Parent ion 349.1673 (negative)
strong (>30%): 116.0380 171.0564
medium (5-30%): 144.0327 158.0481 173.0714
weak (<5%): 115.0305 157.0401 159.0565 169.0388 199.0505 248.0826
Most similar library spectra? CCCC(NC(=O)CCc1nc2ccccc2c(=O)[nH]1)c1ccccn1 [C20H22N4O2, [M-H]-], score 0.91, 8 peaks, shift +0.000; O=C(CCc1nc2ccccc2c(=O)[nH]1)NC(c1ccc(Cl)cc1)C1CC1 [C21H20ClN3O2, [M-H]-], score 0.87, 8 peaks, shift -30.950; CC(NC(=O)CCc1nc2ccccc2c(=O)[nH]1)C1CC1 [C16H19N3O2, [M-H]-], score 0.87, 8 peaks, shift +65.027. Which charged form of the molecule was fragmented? [M-H]-. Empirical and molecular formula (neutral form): C20H22N4O2. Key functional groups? amide; benzene ring; pyridine; pyrimidine. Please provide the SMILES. CC(C)C(NC(=O)CCc1nc2ccccc2c(=O)[nH]1)c1ccccn1. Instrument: Bruker timsTOF Pro 2. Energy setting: 60 eV. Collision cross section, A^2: 184.8.
